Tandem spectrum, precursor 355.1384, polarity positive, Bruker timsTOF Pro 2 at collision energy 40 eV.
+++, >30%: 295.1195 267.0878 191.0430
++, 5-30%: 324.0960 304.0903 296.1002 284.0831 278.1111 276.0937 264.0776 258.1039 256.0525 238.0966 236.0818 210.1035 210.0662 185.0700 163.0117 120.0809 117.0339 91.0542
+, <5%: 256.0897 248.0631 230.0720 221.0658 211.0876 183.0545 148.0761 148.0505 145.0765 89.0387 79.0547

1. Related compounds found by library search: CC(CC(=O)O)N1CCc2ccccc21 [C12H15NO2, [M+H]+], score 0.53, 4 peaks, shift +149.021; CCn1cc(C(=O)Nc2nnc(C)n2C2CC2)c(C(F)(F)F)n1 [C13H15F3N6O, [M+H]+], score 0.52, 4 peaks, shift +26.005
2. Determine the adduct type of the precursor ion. [M+H]+
3. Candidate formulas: C19H19FN4S (-0.9 ppm), C12H23ClN4O6 (+1.4 ppm), C16H17F3N4O2 (+2.2 ppm); 83 CHNOPSFCl formulas within 10 ppm
4. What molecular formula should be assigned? C16H17F3N4O2
5. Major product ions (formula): 295.1195 C16H15N4O2+; 267.0878 C14H11N4O2+; 191.0430 C7H6F3N2O+
6. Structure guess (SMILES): CCn1cc(C(=O)Nc2cc(C(=O)NC)ccc2C)c(C(F)(F)F)n1
